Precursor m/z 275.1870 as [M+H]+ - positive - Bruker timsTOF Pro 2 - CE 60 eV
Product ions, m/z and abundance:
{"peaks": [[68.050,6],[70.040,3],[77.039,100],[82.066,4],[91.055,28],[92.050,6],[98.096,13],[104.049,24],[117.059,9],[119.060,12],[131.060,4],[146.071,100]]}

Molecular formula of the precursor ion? C15H23N4O+
Which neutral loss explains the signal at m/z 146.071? C7H15NO
Which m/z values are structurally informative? 77.039 = phenyl
What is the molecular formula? C15H22N4O
List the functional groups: methoxy, secondary amine, benzene ring
Assigned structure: CCC(C)(CNCc1nncn1-c1ccccc1)OC
Identified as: (2-methoxy-2-methylbutyl)[(4-phenyl-4H-1,2,4-triazol-3-yl)methyl]amine
